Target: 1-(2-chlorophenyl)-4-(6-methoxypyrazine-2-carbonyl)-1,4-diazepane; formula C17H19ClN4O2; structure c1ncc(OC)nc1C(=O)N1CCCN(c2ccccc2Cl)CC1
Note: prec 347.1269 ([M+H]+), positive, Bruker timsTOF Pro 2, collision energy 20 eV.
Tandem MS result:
109.040 3
137.035 4
166.042 8
166.062 6
182.093 2
194.093 59
209.084 2
220.109 8
304.086 19
329.117 2
347.128 100
